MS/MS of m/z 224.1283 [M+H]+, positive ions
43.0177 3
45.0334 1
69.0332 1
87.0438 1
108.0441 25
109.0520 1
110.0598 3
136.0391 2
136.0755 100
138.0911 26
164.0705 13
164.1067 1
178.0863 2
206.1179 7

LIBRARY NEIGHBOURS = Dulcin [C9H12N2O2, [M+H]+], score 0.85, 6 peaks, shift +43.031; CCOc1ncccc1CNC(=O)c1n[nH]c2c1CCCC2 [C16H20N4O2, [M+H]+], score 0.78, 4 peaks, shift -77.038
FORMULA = C12H17NO3
CLASS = Benzenoids > Benzene and substituted derivatives > Anilides
GROUPS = amide, alcohol, benzene ring
SMILES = CCOc1ccc(NC(=O)CC(C)O)cc1
NAME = Bucetin
INSTRUMENT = Orbitrap ID-X
COLLISION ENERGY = NCE 30
